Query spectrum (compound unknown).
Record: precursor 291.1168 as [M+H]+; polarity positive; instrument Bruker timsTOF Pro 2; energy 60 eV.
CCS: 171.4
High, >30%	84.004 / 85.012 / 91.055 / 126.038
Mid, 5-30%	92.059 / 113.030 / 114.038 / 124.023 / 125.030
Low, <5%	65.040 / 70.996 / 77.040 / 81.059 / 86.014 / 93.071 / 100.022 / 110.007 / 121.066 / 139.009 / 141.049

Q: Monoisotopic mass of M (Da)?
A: 290.1089
Q: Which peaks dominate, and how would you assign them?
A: 126.038 C6H8NS+; 125.030 C6H7NS+; 124.023 C6H6NS+; 114.038 C5H8NS+; 113.030 C5H7NS+; 91.055 C7H7+; 77.040 C6H5+
Q: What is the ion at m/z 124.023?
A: C6H6NS+
Q: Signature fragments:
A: 77.040 = phenyl
Q: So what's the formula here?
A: C15H18N2O2S
Q: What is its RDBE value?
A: 8
Q: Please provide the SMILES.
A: Cc1nc(CCNC(=O)COc2ccccc2C)cs1
